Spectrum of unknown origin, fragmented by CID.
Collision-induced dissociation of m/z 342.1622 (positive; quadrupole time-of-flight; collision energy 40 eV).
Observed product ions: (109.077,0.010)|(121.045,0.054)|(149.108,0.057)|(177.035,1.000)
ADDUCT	[M+H]+
PRECURSOR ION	C19H21FN3O2+
FRAGMENTS	177.035 C10H6FO2+; 121.045 C8H6F+
FORMULA	C19H20FN3O2
RDBE	11
GROUPS	amide, benzene ring, pyrrolidine, furan, pyrazole, aryl fluoride
SMILES	Cc1n[nH]c(C)c1C1CCCN1C(=O)c1cc2c(C)ccc(F)c2o1
